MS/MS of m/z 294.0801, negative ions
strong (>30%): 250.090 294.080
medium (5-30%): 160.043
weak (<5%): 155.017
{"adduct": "[M-H]-", "formula": "C14H17NO4S", "fragments": "250.090 C13H16NO2S-; 160.043 C6H10NO2S-", "groups": "carboxylic acid; sulfonamide; benzene ring; piperidine; pyrrolidine", "smiles": "Cc1ccc(S(=O)(=O)N2CC3CCC2C3)cc1C(=O)O", "instrument": "Orbitrap ID-X", "collision_energy": "NCE 20%"}
